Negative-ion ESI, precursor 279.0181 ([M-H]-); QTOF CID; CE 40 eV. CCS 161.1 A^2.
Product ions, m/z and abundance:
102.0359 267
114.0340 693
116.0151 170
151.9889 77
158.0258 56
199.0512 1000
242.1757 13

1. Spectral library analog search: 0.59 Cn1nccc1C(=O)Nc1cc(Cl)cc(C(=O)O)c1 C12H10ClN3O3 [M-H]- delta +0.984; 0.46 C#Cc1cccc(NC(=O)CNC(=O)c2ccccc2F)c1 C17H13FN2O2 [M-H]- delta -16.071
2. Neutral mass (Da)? 280.0251
3. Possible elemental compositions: C12H9ClN2O4 (+1.0 ppm), C10H8N4O4S (-4.5 ppm), C6H11ClF2N2O6 (-7.1 ppm), C7H11F3O6S (+9.0 ppm), C8H15Cl2FO5 (-9.6 ppm); 58 CHNOPSFCl formulas within 10 ppm
4. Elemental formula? C12H9ClN2O4
5. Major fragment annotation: 199.0512 C11H7N2O2-, 151.9889 C7H3ClNO-, 116.0151 C7H2NO-
6. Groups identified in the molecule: carboxylic acid; amide; benzene ring; aryl chloride
7. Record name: 2-chloro-5-(3-methyl-1,2-oxazole-5-amido)benzoic acid
8. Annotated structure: Cc1cc(C(=O)Nc2ccc(Cl)c(C(=O)O)c2)on1
